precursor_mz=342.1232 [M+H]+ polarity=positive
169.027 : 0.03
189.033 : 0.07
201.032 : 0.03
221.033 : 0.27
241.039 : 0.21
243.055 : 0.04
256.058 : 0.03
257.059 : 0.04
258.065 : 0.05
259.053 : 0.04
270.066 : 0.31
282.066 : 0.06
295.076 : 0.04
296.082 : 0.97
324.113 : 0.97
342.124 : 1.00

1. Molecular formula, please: C16H15F4N3O
2. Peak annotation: 324.113 C16H14F4N3+; 296.082 C14H10F4N3+; 270.066 C12H8F4N3+
3. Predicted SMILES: OC1CCCN(c2ncc(-c3ccc(F)c(C(F)(F)F)c3)cn2)C1
4. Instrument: Bruker timsTOF Pro 2
5. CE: 20/40/60 eV combined
6. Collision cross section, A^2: 178.9
